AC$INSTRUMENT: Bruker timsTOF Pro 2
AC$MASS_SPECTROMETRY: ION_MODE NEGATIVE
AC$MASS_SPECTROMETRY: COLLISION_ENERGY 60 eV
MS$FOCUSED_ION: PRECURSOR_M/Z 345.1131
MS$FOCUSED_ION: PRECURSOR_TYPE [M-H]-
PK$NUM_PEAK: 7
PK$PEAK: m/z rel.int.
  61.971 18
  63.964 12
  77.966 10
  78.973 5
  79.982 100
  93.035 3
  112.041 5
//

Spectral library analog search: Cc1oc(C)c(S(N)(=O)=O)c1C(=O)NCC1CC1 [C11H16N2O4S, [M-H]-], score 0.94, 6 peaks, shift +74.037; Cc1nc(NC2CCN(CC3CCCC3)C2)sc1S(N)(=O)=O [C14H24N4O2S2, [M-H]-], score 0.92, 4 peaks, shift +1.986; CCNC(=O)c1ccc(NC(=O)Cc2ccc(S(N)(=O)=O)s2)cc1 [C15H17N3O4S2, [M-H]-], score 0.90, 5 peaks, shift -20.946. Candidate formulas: C13H20FN4O4P (-0.7 ppm), C12H16F2N6O4 (+0.8 ppm), C14H22N2O6S (+1.5 ppm), C23H16F2O (+10.0 ppm); 89 CHNOPSFCl formulas within 10 ppm. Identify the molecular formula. C14H22N2O6S. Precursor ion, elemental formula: C14H21N2O6S-. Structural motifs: amide, alcohol, sulfonamide, furan. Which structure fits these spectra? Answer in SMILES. Cc1oc(C)c(S(N)(=O)=O)c1C(=O)NCCC1(O)CCCOC1. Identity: N-[2-(3-hydroxyoxan-3-yl)ethyl]-2,5-dimethyl-4-sulfamoylfuran-3-carboxamide.
